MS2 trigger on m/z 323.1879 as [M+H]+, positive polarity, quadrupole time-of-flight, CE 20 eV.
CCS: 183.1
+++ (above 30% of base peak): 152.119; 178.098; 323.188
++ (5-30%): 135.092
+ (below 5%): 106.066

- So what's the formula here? C19H22N4O
- Inferred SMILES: CN(C)c1cccc(CNC(=O)NC2C3Cc4ccccc4C32)n1
